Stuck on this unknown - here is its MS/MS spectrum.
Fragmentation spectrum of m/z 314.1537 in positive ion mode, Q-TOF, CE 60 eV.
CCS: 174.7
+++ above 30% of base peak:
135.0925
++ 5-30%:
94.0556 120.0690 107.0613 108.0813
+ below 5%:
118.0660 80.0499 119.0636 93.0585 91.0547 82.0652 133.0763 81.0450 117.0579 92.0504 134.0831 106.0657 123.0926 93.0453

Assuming [M+H]+, what neutral mass results? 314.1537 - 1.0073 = 313.1464 Da.
Mass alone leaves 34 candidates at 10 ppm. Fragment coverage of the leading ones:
C14H23N3O3S +1.3 ppm, 100%
C12H20FN7S -6.6 ppm, 100%
C15H24NO4P +6.8 ppm, 100%
C10H19N9OS +9.9 ppm, 100%
Fragment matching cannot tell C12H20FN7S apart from C14H23N3O3S; the correct formula is C14H23N3O3S (+1.3 ppm, RDBE 5).
My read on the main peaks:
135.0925 C8H11N2+, loss of C6H13NO3S
120.0690 C7H8N2+, loss of C7H16NO3S
118.0660 C8H8N+, loss of C6H16N2O3S
107.0613 C6H7N2+, loss of C8H17NO3S
93.0585 C6H7N+, loss of C8H17N2O3S
Answer: C14H23N3O3S, O=S(=O)(CCC1CCCO1)NCc1cn2c(n1)CCCC2
